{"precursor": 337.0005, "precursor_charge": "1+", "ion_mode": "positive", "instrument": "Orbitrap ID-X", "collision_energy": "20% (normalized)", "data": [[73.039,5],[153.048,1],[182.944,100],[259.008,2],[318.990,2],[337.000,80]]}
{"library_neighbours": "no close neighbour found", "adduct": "[M+H]+", "formula": "C14H13BrN2OS", "fragments": "182.944 C7H4BrO+", "rdbe": "9", "smiles": "Cc1cc(C)nc(SCC(=O)c2ccc(Br)cc2)n1"}
